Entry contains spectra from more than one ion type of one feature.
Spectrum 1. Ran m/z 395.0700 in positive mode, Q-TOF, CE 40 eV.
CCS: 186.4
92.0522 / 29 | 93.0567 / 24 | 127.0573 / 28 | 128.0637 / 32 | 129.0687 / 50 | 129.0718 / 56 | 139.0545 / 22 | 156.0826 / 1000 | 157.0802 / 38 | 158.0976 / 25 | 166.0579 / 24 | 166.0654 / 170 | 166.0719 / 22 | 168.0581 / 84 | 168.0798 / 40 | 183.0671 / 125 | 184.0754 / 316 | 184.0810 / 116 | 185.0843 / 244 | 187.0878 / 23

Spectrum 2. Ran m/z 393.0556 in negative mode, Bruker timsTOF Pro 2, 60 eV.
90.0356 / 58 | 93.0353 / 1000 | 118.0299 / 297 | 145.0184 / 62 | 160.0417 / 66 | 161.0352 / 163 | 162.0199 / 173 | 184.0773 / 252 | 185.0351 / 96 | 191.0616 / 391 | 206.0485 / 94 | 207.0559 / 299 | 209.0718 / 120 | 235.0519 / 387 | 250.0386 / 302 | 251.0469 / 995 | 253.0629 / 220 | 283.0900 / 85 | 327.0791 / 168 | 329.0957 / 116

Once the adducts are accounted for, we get 394.0627 from 395.0700 as [M+H]+; 394.0629 from 393.0556 as [M-H]-.
{"formula": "C20H14N2O5S", "fragments": "from the [M-H]- precursor, 184.0773 C12H10NO-; 118.0299 C7H4NO-; 93.0353 C6H5O-; 90.0356 C6H4N-", "smiles": "O=C1NC(=O)c2cc(S(=O)(=O)Nc3cccc(Oc4ccccc4)c3)ccc21"}
